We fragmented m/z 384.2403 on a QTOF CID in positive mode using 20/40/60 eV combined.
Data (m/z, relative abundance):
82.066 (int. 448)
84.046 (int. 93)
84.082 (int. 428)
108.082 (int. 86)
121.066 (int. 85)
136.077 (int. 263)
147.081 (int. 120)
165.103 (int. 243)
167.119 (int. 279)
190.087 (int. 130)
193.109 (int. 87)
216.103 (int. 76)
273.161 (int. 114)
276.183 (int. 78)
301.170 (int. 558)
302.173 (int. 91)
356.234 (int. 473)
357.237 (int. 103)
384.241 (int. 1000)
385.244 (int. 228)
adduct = [M+H]+
formula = C21H29N5O2
smiles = Cc1ccc(OC2CCN(C(=O)c3nnn(C4CCNCC4)c3C)CC2)cc1
name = 4-{5-methyl-4-[4-(4-methylphenoxy)piperidine-1-carbonyl]-1H-1,2,3-triazol-1-yl}piperidine
